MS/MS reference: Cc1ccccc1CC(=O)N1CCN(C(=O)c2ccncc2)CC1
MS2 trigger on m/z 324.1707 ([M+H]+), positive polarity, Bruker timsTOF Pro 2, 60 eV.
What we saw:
# MZ	relative abundance [%]	Ion
77.039	12	C6H5+
78.034	11	C5H4N+
79.042	100	C5H5N+
80.050	66	C5H6N+
85.076	7	C4H9N2+
91.055	3	C7H7+
93.058	13	C6H7N+
94.066	41	C6H8N+
96.045	5	C5H6NO+
103.054	11	C8H7+
105.070	77	C8H9+
106.029	8	C6H4NO+
107.037	4	C6H5NO+
121.076	37	C7H9N2+
123.056	5	C6H7N2O+
124.040	8	C6H6NO2+
131.086	3
135.057	4	C7H7N2O+
149.071	12	C8H9N2O+
172.076	6	C11H10NO+
